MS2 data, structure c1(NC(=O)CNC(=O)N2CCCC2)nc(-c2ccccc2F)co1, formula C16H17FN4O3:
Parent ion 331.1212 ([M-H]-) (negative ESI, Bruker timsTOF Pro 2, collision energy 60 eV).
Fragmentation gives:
s [above 30% of base peak]: [177.0465 [C9H6FN2O-] 157.0400 [C9H5N2O-] 134.0416 [C8H5FN-] 95.0303 [C6H4F-]]
m [5-30%]: [149.0514 [C8H6FN2-] 156.0328 [C9H4N2O-] 124.0147 114.0338 [C8H4N-] 120.0244 102.0355 100.0189 176.0384 75.0244 [C6H3-] 212.0472 184.0502 [C10H6N3O-]]
w [below 5%]: [129.0439]
